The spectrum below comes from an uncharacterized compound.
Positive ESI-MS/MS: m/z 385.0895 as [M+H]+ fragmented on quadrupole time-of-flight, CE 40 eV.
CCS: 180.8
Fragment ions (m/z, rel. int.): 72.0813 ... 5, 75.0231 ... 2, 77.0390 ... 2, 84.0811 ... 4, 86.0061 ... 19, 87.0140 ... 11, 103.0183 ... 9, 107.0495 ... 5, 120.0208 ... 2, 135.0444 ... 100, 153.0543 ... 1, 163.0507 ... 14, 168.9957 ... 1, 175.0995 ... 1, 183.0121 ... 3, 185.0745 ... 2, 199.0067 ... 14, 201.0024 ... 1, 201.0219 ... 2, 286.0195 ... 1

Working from [M+H]+: M = 385.0895 - 1.0073 = 384.0822 Da.
Elemental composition C16H20N2O5S2 (+2.2 ppm, RDBE 8), picked from 191 formulas within 10 ppm.
Subformula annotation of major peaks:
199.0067 C8H7O4S+, loss of C8H14N2OS
135.0444 C8H7O2+, loss of C8H14N2O3S2
107.0495 C7H7O+, loss of C9H14N2O4S2
103.0183 C7H3O+, loss of C9H18N2O4S2
87.0140 C3H5NS+, loss of C13H16NO5S
86.0061 C3H4NS+, loss of C13H17NO5S
72.0813 C4H10N+, loss of C12H11NO5S2
Record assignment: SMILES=COC(=O)c1cccc(S(=O)(=O)N2CSCC2C(=O)N(C)C2CC2)c1; formula=C16H20N2O5S2
